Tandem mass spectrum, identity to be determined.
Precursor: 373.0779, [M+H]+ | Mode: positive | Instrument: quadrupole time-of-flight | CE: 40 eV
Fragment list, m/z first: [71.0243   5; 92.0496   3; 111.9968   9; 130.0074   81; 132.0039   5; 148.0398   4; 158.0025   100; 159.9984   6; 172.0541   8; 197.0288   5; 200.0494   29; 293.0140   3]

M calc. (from [M+H]+): 373.0779 - 1.0073 = 372.0706 Da
Formula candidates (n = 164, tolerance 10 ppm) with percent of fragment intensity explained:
C12H8F4N8O2 0.0 ppm, 100%
C14H14F2N4O4S +0.6 ppm, 100%
C19H17ClN2O2S +1.9 ppm, 100%
C10H13FN10OS2 +1.9 ppm, 100%
C18H17N2O3PS +2.3 ppm, 100%
Peak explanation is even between C14H14F2N4O4S and C12H8F4N8O2. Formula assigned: C14H14F2N4O4S (+0.6 ppm, RDBE 9).
Assigned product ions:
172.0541 C6H10N3OS+, loss of C8H5F2NO3
148.0398 C8H6NO2+, loss of C6H9F2N3O2S
130.0074 C3H4N3OS+, loss of C11H11F2NO3
111.9968 C3H2N3S+, loss of C11H13F2NO4
92.0496 C6H6N+, loss of C8H9F2N3O4S
Bond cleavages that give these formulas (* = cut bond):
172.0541 *CSc1nnc(O)n1CCC
These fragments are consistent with N-(2,2-difluoro-1,3-dioxaindan-5-yl)-2-[(5-hydroxy-4-propyl-4H-1,2,4-triazol-3-yl)sulfanyl]acetamide, C14H14F2N4O4S (CCCn1c(O)nnc1SCC(=O)Nc1ccc2c(c1)OC(F)(F)O2).
